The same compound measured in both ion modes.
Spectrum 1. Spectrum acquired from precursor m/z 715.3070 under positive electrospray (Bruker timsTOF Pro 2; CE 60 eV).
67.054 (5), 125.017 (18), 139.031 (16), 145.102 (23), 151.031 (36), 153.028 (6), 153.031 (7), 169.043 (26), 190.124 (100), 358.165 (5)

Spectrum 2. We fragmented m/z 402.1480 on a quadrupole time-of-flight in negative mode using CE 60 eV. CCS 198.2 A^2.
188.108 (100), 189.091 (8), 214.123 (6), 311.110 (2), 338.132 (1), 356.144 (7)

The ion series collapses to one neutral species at 357.1499 from 715.3070 as [2M+H]+, 357.1498 from 402.1480 as [M+HCOO]-.
Q: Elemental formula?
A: C21H24ClNO2
Q: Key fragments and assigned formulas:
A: from the [2M+H]+ precursor, 190.124 C12H16NO+, 169.043 C9H10ClO+, 151.031 C9H8Cl+, 145.102 C11H13+, 125.017 C7H6Cl+
Q: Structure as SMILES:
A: O=C(NC(CCO)c1ccc(Cl)cc1)C1C2C3CC4C5C3CC2C5C41
